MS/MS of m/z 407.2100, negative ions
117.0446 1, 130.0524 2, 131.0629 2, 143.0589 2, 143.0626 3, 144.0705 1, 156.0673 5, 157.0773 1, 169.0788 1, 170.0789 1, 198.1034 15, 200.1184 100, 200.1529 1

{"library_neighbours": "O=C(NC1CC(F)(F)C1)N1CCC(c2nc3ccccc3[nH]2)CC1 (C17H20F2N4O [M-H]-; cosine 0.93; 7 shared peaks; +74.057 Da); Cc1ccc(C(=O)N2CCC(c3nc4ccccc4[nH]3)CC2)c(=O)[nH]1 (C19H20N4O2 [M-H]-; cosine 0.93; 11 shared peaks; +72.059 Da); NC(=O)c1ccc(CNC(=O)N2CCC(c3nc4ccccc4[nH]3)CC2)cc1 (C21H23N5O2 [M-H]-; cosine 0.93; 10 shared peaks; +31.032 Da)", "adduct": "[M+HCOO]-", "neutral_mass": "362.2107", "formula": "C22H26N4O", "precursor_ion": "C23H27N4O3-", "fragments": "200.1184 C12H14N3-, 198.1034 C12H12N3-", "smiles": "N(C(=O)N1CCC(c2nc3ccccc3[nH]2)CC1)C(C)c1ccccc1C", "instrument": "Bruker timsTOF Pro 2", "collision_energy": "60 eV", "ccs": "280.2"}
